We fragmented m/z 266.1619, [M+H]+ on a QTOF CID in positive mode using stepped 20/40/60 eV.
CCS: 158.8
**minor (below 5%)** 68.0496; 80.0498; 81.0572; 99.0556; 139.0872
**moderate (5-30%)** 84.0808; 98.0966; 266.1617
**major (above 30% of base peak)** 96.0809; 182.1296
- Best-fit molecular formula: C12H19N5O2
- Annotated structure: Cc1noc(CN2CCCC(N3CCNC3=O)C2)n1
